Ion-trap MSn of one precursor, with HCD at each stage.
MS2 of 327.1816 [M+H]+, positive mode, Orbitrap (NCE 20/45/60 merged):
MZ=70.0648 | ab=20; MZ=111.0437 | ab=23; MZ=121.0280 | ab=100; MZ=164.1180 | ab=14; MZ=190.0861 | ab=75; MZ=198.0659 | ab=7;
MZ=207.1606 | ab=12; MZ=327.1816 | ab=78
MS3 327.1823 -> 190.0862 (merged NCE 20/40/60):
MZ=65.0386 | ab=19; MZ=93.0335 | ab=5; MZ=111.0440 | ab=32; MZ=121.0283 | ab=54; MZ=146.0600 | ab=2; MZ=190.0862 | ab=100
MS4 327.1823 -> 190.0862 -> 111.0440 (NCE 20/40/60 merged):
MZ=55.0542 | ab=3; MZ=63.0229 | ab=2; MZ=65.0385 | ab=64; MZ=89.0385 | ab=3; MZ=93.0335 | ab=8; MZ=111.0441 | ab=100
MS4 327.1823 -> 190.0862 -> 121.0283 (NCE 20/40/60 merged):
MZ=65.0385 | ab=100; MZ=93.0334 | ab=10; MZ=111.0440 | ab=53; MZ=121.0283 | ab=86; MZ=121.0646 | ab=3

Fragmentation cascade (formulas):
C18H23N4O2+ -(C7H11N3)-> C11H12NO2+ -(C4H7N)-> C7H5O2+
Q: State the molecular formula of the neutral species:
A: C18H22N4O2
Q: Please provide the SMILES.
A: CC(C)c1nccc(N2CCN(C(=O)c3cccc(O)c3)CC2)n1
